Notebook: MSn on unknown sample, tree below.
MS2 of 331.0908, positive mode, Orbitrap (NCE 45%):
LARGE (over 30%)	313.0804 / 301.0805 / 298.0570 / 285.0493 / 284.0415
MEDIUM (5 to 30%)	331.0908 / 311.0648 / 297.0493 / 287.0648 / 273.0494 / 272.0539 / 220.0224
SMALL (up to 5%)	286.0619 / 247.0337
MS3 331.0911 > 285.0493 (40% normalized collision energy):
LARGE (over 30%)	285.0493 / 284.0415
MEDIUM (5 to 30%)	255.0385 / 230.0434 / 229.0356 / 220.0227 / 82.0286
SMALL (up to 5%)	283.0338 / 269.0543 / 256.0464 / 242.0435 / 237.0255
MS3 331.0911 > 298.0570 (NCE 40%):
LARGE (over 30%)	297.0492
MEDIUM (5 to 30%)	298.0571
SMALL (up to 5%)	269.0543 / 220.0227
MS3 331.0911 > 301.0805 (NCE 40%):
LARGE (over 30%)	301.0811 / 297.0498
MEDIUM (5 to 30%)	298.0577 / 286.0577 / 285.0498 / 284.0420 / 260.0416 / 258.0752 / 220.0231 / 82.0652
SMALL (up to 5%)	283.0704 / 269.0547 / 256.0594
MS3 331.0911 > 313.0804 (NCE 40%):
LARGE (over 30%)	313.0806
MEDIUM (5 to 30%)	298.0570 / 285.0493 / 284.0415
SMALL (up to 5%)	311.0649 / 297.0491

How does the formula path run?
C17H16FN2O2S+ -(C2H6O)-> C15H10FN2OS+
C17H16FN2O2S+ -(CH5O)-> C16H11FN2OS+
C17H16FN2O2S+ -(CH2O)-> C16H14FN2OS+
C17H16FN2O2S+ -(H2O)-> C17H14FN2OS+
Question: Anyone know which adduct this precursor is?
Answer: [M+H]+
Question: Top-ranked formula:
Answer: C17H15FN2O2S
Question: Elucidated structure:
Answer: O=c1[nH]c(C2CCOCC2)nc2cc(-c3ccc(F)cc3)sc12
